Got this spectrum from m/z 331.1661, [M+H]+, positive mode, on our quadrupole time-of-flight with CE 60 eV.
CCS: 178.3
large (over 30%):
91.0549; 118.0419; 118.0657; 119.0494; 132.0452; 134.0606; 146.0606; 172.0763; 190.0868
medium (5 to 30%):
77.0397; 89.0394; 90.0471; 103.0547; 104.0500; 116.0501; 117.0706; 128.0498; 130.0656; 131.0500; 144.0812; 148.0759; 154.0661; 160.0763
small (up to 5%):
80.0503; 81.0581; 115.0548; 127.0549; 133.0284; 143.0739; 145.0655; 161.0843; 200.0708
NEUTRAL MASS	330.1580
FORMULA	C18H22N2O4
FRAGMENTS	190.0868 C11H12NO2+; 172.0763 C11H10NO+; 146.0606 C9H8NO+; 134.0606 C8H8NO+; 132.0452 C8H6NO+; 119.0494 C8H7O+; 118.0657 C8H8N+; 91.0549 C7H7+
SMILES	CC(O)(CN1Cc2ccccc2C1=O)C(=O)N1CC(O)(C2CC2)C1
